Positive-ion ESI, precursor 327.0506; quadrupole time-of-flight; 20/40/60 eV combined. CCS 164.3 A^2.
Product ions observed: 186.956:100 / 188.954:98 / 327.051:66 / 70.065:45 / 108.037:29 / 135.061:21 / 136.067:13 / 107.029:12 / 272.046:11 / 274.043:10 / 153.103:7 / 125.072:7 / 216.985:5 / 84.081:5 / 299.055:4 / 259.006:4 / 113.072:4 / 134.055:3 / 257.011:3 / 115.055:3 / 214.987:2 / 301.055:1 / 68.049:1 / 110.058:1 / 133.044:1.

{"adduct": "[M+H]+", "formula": "C14H16BrFN2O", "smiles": "CC(C)(C#N)C(=O)NCCCc1ccc(Br)cc1F"}
